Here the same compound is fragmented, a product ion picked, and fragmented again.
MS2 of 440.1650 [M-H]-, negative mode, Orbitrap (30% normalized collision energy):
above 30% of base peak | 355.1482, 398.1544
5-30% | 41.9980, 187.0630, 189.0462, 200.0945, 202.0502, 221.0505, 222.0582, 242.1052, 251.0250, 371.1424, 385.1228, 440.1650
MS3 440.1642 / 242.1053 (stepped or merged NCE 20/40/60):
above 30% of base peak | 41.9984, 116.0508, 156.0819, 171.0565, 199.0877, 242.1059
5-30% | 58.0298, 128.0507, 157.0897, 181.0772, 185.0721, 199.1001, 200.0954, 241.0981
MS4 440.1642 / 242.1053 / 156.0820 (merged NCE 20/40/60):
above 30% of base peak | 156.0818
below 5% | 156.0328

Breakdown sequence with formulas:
C23H26N3O4S-, minus C9H12NO2S gives C14H14N2O2-, minus C3H4NO2 gives C11H10N-
{"formula": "C23H27N3O4S", "name": "N-(3-ETHYL-4-{4-METHYL-3-[(2,4,6-TRIMETHYLPHENYL)SULFAMOYL]PHENYL}-1,2-OXAZOL-5-YL)ACETAMIDE", "smiles": "CCc1noc(NC(C)=O)c1-c1ccc(C)c(S(=O)(=O)Nc2c(C)cc(C)cc2C)c1"}
